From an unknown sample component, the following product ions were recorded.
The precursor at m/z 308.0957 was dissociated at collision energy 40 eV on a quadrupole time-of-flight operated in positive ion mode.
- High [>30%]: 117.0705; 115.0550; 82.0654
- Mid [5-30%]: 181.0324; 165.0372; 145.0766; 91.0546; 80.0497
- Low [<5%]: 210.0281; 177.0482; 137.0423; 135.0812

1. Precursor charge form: [M+H]+
2. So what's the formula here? C15H17NO4S
3. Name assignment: (2S)-2-(2,3-dihydro-1H-indene-5-sulfonamido)hex-5-ynoic acid
4. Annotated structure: C#CCCC(NS(=O)(=O)c1ccc2c(c1)CCC2)C(=O)O
